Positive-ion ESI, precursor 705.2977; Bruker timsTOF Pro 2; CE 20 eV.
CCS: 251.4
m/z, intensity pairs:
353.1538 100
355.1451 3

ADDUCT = [2M+H]+
FORMULA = C17H24N2O4S
